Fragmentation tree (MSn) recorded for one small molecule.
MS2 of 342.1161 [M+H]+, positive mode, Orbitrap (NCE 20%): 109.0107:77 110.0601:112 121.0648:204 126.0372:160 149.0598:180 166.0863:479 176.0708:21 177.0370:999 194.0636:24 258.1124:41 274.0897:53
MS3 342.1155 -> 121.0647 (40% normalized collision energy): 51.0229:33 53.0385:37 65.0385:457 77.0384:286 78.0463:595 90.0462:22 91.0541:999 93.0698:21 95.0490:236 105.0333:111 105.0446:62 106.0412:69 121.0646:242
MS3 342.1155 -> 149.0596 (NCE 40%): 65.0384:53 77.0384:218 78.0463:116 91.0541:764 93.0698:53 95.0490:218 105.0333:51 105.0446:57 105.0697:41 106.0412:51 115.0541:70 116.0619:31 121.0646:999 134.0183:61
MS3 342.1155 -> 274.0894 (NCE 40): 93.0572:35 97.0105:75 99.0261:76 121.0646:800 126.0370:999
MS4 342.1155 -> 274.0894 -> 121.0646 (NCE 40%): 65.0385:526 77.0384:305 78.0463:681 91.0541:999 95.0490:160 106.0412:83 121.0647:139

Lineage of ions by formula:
C19H20NO3S+ -(C11H11NO2S)-> C8H9O+
C19H20NO3S+ -(C10H11NOS)-> C9H9O2+
C19H20NO3S+ -(C4H4O)-> C15H16NO2S+ -(C7H7NOS)-> C8H9O+
formula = C19H19NO3S
smiles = COc1cccc(CC(=O)NCC(c2ccco2)c2cccs2)c1
name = N-[2-(furan-2-yl)-2-(thiophen-2-yl)ethyl]-2-(3-methoxyphenyl)acetamide
